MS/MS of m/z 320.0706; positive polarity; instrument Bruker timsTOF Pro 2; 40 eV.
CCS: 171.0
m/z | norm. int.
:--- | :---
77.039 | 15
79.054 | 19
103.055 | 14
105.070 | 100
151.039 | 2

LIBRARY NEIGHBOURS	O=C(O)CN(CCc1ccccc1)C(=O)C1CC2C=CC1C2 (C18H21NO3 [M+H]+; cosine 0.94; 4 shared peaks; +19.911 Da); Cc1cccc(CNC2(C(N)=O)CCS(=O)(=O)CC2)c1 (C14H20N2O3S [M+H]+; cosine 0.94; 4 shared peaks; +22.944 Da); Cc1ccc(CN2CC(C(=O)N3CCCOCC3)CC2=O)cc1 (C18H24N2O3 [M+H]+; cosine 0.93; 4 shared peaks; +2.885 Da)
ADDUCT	[M+H]+
NEUTRAL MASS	319.0627
FORMULA	C14H13N3O4S
DIAGNOSTIC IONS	77.039 = phenyl
SMILES	Cc1ccc(C)c(S(=O)(=O)Nc2nnc(-c3ccco3)o2)c1
NAME	N-[5-(furan-2-yl)-1,3,4-oxadiazol-2-yl]-2,5-dimethylbenzene-1-sulfonamide
